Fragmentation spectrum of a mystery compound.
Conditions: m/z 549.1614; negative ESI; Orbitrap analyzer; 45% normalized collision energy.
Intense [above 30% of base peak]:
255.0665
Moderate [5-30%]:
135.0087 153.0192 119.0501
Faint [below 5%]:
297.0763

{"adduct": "[M-H]-", "neutral_mass": "550.1686", "formula": "C26H30O13", "smiles": "O=C1CC(c2ccc(OC3OC(CO)C(O)C(O)C3OC3OCC(O)(CO)C3O)cc2)Oc2cc(O)ccc21", "name": "Liquiritin apioside", "reported_from": "Glycyrrhiza uralensis, Glycyrrhiza glabra, Glycyrrhiza inflata and others"}
